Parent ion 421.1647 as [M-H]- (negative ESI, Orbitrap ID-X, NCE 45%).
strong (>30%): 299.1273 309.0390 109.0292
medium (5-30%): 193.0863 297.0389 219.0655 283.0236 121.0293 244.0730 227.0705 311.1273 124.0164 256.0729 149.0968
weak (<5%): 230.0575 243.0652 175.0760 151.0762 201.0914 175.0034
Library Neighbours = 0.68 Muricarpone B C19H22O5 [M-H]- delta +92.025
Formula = C25H26O6
Np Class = Shikimates and Phenylpropanoids; Flavonoids; Flavones
Smiles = CC(C)=CCc1c(-c2ccc(O)cc2O)oc2c(CC=C(C)C)c(O)cc(O)c2c1=O
Name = Mulberrin
Main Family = Moraceae
